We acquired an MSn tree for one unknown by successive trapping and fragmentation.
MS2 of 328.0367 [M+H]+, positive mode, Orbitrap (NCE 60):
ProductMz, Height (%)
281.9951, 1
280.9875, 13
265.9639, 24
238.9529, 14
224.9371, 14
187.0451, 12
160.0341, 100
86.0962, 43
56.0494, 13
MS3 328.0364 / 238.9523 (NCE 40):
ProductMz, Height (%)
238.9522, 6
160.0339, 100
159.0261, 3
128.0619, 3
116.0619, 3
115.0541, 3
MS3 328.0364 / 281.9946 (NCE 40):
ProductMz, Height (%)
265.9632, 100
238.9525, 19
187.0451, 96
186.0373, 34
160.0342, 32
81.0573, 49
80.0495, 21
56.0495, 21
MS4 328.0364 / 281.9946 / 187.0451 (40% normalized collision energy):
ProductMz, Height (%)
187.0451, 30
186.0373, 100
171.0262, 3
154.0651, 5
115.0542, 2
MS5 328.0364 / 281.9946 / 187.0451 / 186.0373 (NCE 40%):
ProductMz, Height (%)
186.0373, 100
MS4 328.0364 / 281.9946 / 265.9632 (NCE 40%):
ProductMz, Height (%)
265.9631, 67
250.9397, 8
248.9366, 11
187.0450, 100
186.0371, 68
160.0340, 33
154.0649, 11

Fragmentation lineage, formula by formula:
C14H19BrNOS+, minus C4H11NO gives C10H8BrS+
C14H19BrNOS+, minus C2H6O gives C12H13BrNS+, minus CH4 gives C11H9BrNS+
{"formula": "C14H18BrNOS", "smiles": "CCN(CC)CC(O)c1cc2cc(Br)ccc2s1", "name": "1-(5-bromo-1-benzothien-2-yl)-2-(diethylamino)ethanol"}
